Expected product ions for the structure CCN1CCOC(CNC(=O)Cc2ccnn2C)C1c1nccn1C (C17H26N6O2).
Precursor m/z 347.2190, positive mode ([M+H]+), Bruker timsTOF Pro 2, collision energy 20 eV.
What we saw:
high (>30%)	126.0918 [C7H12NO+]
mid (5-30%)	265.1660 [C13H21N4O2+]	347.2199 [C17H27N6O2+]	83.0602 [C4H7N2+]
low (<5%)	266.1594
Collision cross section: 178.0
